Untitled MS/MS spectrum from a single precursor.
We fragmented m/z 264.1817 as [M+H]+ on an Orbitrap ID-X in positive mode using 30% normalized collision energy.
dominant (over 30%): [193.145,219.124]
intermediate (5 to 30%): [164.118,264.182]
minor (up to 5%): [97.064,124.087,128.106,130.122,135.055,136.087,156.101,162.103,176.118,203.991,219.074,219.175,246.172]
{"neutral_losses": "C2H7N (dimethylamine or ethylamine) to 219.124", "formula": "C13H21N5O", "groups": "urea, piperidine", "smiles": "N(CC)C(=O)N1CCCC(c2nnc3n2CCC3)C1"}
